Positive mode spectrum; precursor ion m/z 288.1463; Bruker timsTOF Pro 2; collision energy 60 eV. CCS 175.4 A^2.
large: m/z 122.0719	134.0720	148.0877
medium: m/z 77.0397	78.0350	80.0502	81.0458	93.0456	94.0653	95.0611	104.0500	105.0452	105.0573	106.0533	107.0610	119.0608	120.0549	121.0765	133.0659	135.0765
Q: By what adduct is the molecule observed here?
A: [M+H]+
Q: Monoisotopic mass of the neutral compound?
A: 287.1382
Q: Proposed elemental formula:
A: C14H17N5O2
Q: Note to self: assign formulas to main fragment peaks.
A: 148.0877 C8H10N3+, 134.0720 C7H8N3+, 122.0719 C6H8N3+, 120.0549 C6H6N3+, 107.0610 C6H7N2+, 105.0452 C6H5N2+, 95.0611 C5H7N2+, 80.0502 C5H6N+
Q: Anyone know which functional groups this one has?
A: pyrazole
Q: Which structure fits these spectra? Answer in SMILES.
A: CCn1cc(OCc2cc(-c3cnn(C)c3C)no2)cn1
Q: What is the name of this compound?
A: 3-(1,5-dimethyl-1H-pyrazol-4-yl)-5-{[(1-ethyl-1H-pyrazol-4-yl)oxy]methyl}-1,2-oxazole
